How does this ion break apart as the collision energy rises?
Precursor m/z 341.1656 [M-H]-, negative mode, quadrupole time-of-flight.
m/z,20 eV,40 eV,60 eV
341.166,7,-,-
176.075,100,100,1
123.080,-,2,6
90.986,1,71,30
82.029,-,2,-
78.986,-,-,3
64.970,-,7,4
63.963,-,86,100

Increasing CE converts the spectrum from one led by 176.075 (C7H14NO2S-) to one led by 63.963 (O2S-).
FRAGMENTS	176.075 C7H14NO2S-; 90.986 C2H3O2S-; 63.963 O2S-
FORMULA	C15H26N4O3S
SMILES	CC(C)c1nn(C)cc1NC(=O)N1CCC(C)(C)S(=O)(=O)CC1
